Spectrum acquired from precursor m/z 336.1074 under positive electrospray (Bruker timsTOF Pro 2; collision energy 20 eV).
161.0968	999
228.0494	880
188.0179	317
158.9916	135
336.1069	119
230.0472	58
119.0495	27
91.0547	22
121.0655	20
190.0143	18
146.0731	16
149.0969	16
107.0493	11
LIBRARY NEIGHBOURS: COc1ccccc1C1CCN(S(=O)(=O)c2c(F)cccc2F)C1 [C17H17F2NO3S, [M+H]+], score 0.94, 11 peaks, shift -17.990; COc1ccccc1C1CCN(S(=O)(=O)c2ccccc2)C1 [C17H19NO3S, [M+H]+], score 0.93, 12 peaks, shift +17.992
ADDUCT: [M+H]+
NEUTRAL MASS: 335.0991
CANDIDATE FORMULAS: C10H18N5O6P (+2.0 ppm), C17H18FNO3S (+2.9 ppm), C9H17ClF3N5O3 (+8.7 ppm); 70 CHNOPSFCl formulas within 10 ppm
FORMULA: C17H18FNO3S
RDBE: 9
GROUPS: methoxy, sulfonamide, benzene ring, pyrrolidine, aryl fluoride
SMILES: COc1ccccc1C1CCN(S(=O)(=O)c2ccccc2F)C1
